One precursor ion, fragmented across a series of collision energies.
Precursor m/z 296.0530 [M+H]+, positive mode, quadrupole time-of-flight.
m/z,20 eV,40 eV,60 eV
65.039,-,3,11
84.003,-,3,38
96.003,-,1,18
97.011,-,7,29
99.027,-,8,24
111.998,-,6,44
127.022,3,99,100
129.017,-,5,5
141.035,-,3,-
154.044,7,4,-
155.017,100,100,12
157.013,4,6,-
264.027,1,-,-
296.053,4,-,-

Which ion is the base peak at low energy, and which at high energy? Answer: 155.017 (C7H7O2S+) and 127.022 (C6H7OS+), respectively.
Question: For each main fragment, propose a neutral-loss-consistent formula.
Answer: 155.017 C7H7O2S+, 127.022 C6H7OS+, 111.998 C3H2N3S+, 99.027 C5H7S+, 97.011 C5H5S+, 96.003 C5H4S+, 84.003 C4H4S+
Question: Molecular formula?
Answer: C12H13N3O2S2
Question: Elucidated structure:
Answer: COC(=O)c1ccc(CSc2nnc(C3CC3)[nH]2)s1
